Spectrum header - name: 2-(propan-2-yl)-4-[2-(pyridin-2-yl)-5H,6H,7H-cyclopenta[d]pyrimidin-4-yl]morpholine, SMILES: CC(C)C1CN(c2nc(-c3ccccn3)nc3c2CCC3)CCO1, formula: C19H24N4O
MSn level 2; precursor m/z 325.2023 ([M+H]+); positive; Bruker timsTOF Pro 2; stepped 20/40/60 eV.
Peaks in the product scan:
      m/z     Abund       Ion
=============================
  78.0340         3    C5H4N+
 105.0449         3
 107.0607         4
 121.0763         4   C7H9N2+
 196.0875        11 C12H10N3+
 198.1027         3 C12H12N3+
 222.1027         3 C14H12N3+
 225.1141         8 C13H13N4+
 239.1298        17 C14H15N4+
 240.1276         4
 257.1400         7 C14H17N4O+
 265.1445         4 C16H17N4+
 269.1403         4 C15H17N4O+
 325.2033       100 C19H25N4O+
